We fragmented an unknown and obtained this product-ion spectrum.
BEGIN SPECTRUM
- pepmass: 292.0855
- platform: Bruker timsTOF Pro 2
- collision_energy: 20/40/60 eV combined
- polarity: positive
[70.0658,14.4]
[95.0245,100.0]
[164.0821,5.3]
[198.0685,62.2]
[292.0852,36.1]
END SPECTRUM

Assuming [M+H]+, subtracting the adduct gives 292.0855 - 1.0073 = 291.0782 Da for the neutral.
Taking C14H14ClN3O2 from the 44 candidates at 10 ppm (+2.6 ppm error, RDBE 9).
Explaining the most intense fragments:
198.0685 C10H13ClNO+, loss of C4H2N2O
164.0821 C8H10N3O+, loss of C6H5ClO
95.0245 C4H3N2O+, loss of C10H12ClNO
70.0658 C4H8N+, loss of C10H7ClN2O2; pyrrolinium (proline/pyrrolidine immonium)
Parts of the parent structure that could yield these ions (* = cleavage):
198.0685 *N1CCC(Oc2cccc(Cl)c2)C1
164.0821 *C1CCN(C(=O)c2cn[nH]c2)C1
95.0245 *C(=O)c1cn[nH]c1
70.0658 *C1CCN(*)C1
This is 4-[3-(3-chlorophenoxy)pyrrolidine-1-carbonyl]-1H-pyrazole (C14H14ClN3O2): O=C(c1cn[nH]c1)N1CCC(Oc2cccc(Cl)c2)C1
